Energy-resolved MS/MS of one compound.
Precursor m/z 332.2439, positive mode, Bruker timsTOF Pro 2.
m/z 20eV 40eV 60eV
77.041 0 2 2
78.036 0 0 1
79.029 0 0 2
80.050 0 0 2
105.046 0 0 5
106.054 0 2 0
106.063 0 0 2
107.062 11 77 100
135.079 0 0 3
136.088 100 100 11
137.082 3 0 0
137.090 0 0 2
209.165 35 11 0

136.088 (C7H10N3+) rules the low-energy spectrum, and 107.062 (C6H7N2+) rules the high-energy one.
ADDUCT: [M+H]+
FRAGMENTS: 209.165 C12H21N2O+; 136.088 C7H10N3+; 107.062 C6H7N2+
FORMULA: C18H29N5O
SMILES: CN(Cc1cnn2c1CNCC2)C1CCN(C2CCCCC2)C1=O
